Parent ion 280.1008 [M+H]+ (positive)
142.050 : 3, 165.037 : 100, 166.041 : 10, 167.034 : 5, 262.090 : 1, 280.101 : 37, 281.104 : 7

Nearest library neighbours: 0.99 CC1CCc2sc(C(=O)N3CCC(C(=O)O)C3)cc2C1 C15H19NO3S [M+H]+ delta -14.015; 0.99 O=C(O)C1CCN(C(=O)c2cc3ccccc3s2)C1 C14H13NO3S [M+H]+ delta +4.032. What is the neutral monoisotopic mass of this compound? 279.0929. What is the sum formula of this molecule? C14H17NO3S. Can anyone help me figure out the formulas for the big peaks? 165.037 C9H9OS+. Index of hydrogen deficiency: 7. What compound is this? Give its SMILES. c1(C(=O)N2CCC(C(=O)O)C2)cc2c(s1)CCCC2. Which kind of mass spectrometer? Bruker timsTOF Pro 2. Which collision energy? 20 eV. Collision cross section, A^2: 164.3.
